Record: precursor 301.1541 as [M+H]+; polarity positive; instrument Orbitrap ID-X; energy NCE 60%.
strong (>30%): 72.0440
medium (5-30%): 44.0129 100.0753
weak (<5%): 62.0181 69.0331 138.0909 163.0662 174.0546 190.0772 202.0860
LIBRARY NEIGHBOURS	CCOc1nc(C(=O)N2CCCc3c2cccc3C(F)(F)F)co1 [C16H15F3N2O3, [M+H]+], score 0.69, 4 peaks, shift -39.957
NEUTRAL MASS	300.1474
FORMULA	C17H20N2O3
PRECURSOR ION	C17H21N2O3+
FRAGMENTS	202.0860 C12H12NO2+; 100.0753 C5H10NO+; 72.0440 C3H6NO+
SMILES	CCN(CC)C(=O)Oc1cc(=O)n2c3c(cccc13)CCC2
NAME	5-oxo-2,3-dihydro-1H,5H-pyrido[3,2,1-ij]quinolin-7-yl diethylcarbamate
